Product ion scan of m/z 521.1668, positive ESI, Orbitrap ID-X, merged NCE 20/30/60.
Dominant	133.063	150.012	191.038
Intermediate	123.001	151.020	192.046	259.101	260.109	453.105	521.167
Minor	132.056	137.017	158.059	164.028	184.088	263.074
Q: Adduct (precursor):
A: [M+H]+
Q: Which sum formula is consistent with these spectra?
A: C27H28N4O3S2
Q: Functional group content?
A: thioether; benzene ring; pyridine
Q: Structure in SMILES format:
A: Cc1cc(OCc2nnc(SC3CCCC3)n2-c2cccnc2)ccc1-c1ccc(S(C)(=O)=O)cc1
